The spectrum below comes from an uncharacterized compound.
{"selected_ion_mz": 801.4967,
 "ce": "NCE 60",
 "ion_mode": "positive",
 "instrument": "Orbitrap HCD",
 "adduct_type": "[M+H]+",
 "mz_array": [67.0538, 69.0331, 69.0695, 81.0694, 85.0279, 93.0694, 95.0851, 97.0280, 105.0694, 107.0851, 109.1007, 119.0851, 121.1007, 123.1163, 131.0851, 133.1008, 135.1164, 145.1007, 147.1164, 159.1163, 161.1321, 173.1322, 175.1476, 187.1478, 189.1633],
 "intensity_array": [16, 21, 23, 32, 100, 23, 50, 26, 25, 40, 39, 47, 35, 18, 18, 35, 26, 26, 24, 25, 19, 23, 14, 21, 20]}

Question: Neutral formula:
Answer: C42H72O14
Question: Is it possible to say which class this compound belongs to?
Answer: Steroids and steroid derivatives
Question: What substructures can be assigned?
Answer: alcohol; glycoside; steroid-type tetracycle
Question: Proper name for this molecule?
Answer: Mogroside IIA1
Question: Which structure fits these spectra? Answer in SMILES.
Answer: CC(CCC(OC1OC(COC2OC(CO)C(O)C(O)C2O)C(O)C(O)C1O)C(C)(C)O)C1CCC2(C)C3CC=C4C(CCC(O)C4(C)C)C3(C)C(O)CC12C
